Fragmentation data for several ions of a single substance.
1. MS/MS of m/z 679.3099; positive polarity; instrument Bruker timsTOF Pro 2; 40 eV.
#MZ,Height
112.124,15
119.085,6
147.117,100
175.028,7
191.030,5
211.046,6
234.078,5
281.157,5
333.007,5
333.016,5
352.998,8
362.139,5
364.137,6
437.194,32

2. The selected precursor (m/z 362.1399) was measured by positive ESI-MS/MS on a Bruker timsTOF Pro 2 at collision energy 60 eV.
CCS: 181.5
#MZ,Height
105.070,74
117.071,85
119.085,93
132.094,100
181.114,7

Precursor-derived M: 339.1513 from 679.3099 as [2M+H]+, 339.1507 from 362.1399 as [M+Na]+.
Give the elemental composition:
C17H25NO4S
Q: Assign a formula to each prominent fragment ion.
from the [M+Na]+ precursor, 132.094 C10H12+, 119.085 C9H11+, 117.071 C9H9+, 105.070 C8H9+
Inferred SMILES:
CC(C)(C)c1ccc(COC(=O)CN2CCS(=O)(=O)CC2)cc1
